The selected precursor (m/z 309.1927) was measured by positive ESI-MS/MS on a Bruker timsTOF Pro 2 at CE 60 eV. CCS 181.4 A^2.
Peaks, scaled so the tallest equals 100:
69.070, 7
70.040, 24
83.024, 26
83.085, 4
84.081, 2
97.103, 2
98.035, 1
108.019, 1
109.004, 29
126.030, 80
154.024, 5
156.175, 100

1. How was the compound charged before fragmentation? [M+H]+
2. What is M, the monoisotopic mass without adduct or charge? 308.1848
3. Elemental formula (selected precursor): C15H25N4O3+
4. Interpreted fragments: 156.175 C10H22N+, 154.024 C5H4N3O3+, 126.030 C4H4N3O2+, 109.004 C4HN2O2+, 83.085 C6H11+, 83.024 C3H3N2O+, 69.070 C5H9+
5. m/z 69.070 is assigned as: C5H9+
6. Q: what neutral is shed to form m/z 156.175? C5H3N3O3
7. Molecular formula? C15H24N4O3
8. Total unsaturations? 6
9. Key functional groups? amide; aniline nitrogen; piperidine; pyrimidine
10. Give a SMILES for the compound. CC(C)CCC1CCN(C(=O)c2[nH]c(=O)[nH]c(=O)c2N)CC1
